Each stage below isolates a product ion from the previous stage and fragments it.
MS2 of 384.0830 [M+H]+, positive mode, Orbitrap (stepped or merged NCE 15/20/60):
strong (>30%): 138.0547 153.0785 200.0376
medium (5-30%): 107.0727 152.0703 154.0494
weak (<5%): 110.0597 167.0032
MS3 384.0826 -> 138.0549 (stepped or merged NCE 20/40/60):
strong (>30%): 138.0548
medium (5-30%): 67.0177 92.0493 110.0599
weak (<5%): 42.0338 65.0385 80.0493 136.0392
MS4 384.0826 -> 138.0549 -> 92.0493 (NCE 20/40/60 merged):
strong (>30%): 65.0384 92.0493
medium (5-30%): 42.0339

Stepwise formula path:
C16H16F2N3O4S+ -(C9H8F2N2O2S)-> C7H8NO2+ -(CH2O2)-> C6H6N+
{"formula": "C16H15F2N3O4S", "class": "Sulfinylbenzimidazoles", "smiles": "COc1ccnc(C[S+]([O-])c2nc3ccc(OC(F)F)cc3[nH]2)c1OC", "name": "pantoprazole"}
